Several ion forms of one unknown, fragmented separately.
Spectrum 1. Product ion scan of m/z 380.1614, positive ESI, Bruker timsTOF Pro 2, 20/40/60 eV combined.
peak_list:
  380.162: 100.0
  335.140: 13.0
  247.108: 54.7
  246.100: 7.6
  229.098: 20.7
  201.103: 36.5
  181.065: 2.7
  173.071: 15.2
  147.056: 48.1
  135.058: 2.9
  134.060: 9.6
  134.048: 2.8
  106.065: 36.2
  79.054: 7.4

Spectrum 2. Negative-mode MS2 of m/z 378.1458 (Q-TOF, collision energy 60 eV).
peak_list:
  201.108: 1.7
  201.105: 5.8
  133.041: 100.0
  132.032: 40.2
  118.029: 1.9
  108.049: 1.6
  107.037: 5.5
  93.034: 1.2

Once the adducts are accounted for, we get 379.1541 from 380.1614 as [M+H]+, 379.1531 from 378.1458 as [M-H]-.
formula	C21H21N3O4
fragments	from the [M-H]- precursor, 133.041 C7H5N2O-
smiles	NC(=O)C(OC(=O)C1CCN(c2nc3ccccc3o2)CC1)c1ccccc1
name	carbamoyl(phenyl)methyl 1-(1,3-benzoxazol-2-yl)piperidine-4-carboxylate
